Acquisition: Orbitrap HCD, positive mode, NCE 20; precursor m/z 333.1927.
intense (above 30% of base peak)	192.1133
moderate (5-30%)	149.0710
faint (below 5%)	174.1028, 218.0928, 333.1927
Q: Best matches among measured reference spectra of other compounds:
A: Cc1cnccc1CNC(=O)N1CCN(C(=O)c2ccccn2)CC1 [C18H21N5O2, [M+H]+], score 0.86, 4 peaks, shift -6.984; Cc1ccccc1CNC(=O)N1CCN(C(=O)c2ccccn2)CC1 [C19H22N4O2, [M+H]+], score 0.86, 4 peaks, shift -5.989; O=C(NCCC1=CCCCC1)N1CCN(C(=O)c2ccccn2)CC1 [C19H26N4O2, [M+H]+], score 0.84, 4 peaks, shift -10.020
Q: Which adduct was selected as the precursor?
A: [M+H]+
Q: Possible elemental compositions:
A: C9H26ClFN8O2 (+0.9 ppm), C12H27F3N4OS (-1.0 ppm), C14H25FN4O4 (-1.7 ppm), C17H24N4O3 (+1.8 ppm), C17H32O2S2 (+3.2 ppm); 13 CHNOPSFCl formulas within 5 ppm
Q: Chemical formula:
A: C17H24N4O3
Q: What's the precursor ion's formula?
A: C17H25N4O3+
Q: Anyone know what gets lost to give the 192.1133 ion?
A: C7H11NO2
Q: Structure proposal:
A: O=C(NC1CCC(O)CC1)N1CCN(C(=O)c2ccccn2)CC1
